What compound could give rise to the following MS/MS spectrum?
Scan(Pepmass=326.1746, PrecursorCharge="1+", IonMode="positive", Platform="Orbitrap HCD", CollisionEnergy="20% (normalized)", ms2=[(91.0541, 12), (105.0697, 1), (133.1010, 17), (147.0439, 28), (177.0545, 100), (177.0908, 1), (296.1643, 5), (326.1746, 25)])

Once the [M+H]+ adduct is accounted for, M = 326.1746 - 1.0073 = 325.1673 Da.
The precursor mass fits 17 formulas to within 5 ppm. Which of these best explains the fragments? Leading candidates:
C18H25F2NS -0.8 ppm, 79%
C20H23NO3 -1.4 ppm, 100%
C11H25FN5O3P -1.8 ppm, 64%
C12H25ClFN5O2 -2.3 ppm, 64%
C17H24FNO4 -5.0 ppm, 97%
Most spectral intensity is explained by C20H23NO3; it sits at -1.4 ppm with RDBE 10.
Consistent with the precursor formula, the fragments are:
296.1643 C19H22NO2+, loss of formaldehyde (CH2O)
177.0545 C10H9O3+, loss of C10H15N
147.0439 C9H7O2+, loss of C11H17NO
133.1010 C10H13+, loss of C10H11NO3
91.0541 C7H7+, loss of C13H17NO3; benzyl/tropylium
Assign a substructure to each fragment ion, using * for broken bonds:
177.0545 *C(=O)c1ccc(C2(O)COC2)cc1
147.0439 *c1ccc(C2(O)COC2)cc1
133.1010 *CCc1ccc(CC)cc1
Structure: CCc1ccc(CCNC(=O)c2ccc(C3(O)COC3)cc2)cc1 (C20H23NO3).
